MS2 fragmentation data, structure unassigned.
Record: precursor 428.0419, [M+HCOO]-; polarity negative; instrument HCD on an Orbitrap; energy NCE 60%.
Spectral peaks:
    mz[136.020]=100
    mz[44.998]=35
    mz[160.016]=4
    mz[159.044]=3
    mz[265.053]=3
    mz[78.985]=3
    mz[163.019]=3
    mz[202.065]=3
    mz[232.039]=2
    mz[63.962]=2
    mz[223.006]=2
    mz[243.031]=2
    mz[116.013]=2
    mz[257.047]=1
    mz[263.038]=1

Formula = C17H12F3NO4S
Smiles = CS(=O)(=O)c1ccc(Oc2cc(F)cc(C#N)c2)c2c1C(O)C(F)C2F
Name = Belzutifan
